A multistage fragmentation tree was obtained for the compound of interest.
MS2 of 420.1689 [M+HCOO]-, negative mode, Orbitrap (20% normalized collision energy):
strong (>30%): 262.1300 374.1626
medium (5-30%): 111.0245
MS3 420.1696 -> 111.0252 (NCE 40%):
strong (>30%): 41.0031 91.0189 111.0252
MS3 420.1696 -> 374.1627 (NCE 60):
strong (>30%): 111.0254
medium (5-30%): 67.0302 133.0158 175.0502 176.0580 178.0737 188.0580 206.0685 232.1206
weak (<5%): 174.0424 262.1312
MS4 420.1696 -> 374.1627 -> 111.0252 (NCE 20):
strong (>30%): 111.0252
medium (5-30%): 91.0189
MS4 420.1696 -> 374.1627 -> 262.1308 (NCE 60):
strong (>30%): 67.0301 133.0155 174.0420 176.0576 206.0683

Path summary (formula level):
C19H23FN5O5- -(C13H19N5O4)-> C6H4FO-
C19H23FN5O5- -(CH2O2)-> C18H21FN5O3- -(C12H17N5O2)-> C6H4FO-
C19H23FN5O5- -(CH2O2)-> C18H21FN5O3- -(C6H5FO)-> C12H16N5O2-
What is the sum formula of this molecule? C18H22FN5O3
Translate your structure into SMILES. O=c1[nH]c(NCC(O)COc2ccc(F)cc2)nc2c1cnn2C(C)(C)C
